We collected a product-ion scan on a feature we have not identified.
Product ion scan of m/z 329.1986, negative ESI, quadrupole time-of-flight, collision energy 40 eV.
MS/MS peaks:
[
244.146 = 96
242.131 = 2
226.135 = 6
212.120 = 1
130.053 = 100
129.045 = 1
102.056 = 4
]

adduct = [M-H]-
neutral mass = 330.2056
precursor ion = C18H25N4O2-
fragments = 244.146 C14H18N3O-; 226.135 C14H16N3-; 130.053 C8H6N2-; 102.056 C4H8NO2-
formula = C18H26N4O2
rdbe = 8
groups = tertiary amine; carbamate; benzene ring; piperidine; pyrazole
smiles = c1n[nH]c2cc(CN3CCCCC3COC(=O)NCCC)ccc12
